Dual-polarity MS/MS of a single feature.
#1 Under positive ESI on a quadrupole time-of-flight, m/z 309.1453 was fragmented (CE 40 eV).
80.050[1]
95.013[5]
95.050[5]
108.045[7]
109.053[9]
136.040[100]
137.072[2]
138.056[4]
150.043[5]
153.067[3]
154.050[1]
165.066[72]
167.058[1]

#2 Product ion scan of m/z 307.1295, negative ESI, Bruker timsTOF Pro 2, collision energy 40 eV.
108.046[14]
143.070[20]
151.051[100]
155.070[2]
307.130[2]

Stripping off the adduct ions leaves 308.1380 from 309.1453 as [M+H]+; 308.1368 from 307.1295 as [M-H]-.
{"formula": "C15H20N2O5", "fragments": "from the [M-H]- precursor, 151.051 C7H7N2O2-; 143.070 C7H11O3-; 108.046 C6H6NO-", "smiles": "Cn1cc(C(=O)NCC(C(=O)O)C2CCOCC2)ccc1=O"}
